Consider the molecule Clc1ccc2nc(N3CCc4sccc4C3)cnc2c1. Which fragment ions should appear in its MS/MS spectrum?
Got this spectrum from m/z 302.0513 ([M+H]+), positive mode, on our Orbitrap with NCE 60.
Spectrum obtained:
mz         int        Annotation
44.979     6
46.995     10
61.010     6
62.018     34
111.026    9          C6H7S+
123.026    27         C7H7S+
163.006    14         C8H4ClN2+
165.021    33         C8H6ClN2+
192.032    100        C9H7ClN3+
